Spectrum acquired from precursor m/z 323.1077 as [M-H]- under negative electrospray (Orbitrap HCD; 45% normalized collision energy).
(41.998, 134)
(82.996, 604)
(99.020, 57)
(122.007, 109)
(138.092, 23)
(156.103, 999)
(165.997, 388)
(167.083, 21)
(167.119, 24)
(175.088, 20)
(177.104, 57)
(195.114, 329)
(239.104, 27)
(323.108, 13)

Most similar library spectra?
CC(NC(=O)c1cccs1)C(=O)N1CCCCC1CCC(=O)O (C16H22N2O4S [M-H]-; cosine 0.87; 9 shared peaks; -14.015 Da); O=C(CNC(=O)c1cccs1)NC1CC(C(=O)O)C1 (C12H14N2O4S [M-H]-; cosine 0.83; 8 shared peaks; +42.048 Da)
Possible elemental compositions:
C23H16O2 (-0.2 ppm), C15H20N2O4S (+1.8 ppm), C10H18ClF5N4 (+3.0 ppm); 30 CHNOPSFCl formulas within 5 ppm
Chemical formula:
C15H20N2O4S
Do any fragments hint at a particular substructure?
41.998 = cyanate
Substructures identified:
carboxylic acid, amide, piperidine, thiophene
SMILES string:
O=C(O)CCC1CCCN(C(=O)CNC(=O)c2cccs2)C1
